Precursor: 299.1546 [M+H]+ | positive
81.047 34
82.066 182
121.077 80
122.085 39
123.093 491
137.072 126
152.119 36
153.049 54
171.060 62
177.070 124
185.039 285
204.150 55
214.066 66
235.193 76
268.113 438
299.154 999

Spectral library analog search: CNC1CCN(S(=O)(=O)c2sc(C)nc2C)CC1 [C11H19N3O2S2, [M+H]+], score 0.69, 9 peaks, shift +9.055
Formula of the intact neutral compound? C13H22N4O2S
Identify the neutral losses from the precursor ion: CH5N (methylamine) to 268.113
What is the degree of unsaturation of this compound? 5
Inferred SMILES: C1CCCc2nc(S(=O)(=O)N3CCCC3CNC)cn21
Instrument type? Bruker timsTOF Pro 2
Energy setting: 20/40/60 eV combined
